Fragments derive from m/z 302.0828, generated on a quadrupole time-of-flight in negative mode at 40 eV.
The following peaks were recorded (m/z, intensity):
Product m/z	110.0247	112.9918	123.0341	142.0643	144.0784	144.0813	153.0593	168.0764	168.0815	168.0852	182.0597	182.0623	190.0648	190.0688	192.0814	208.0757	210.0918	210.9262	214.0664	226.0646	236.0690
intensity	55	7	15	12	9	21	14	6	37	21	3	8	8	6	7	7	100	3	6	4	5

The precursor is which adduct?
[M-H]-
Neutral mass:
303.0907
Formula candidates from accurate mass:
C12H13N7OS (-0.5 ppm), C11H15ClFN5O2 (+0.8 ppm), C16H14FNO4 (-2.0 ppm), C10H23FNO2PS2 (+2.9 ppm), C8H15F2N3O7 (+7.5 ppm); 51 CHNOPSFCl formulas within 10 ppm
Which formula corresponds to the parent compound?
C16H14FNO4
The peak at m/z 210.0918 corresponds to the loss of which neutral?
C2HFO3
From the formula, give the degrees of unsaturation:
10
Structure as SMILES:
O=C(NCC1(c2ccccc2F)CC1)c1cc(C(=O)O)co1
